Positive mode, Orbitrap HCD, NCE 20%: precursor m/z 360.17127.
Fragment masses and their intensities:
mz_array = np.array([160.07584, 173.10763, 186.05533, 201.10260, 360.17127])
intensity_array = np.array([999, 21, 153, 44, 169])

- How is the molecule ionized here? [M+H]+
- What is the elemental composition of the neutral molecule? C22H21N3O2
- Can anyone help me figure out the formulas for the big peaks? 201.10260 C12H13N2O+; 186.05533 C11H8NO2+; 160.07584 C10H10NO+
- Which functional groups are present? amide; benzene ring; pyridine; indole
- Give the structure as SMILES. CC(C)n1ccc2c(NC(=O)c3cn(C)c(=O)c4ccccc34)cccc21
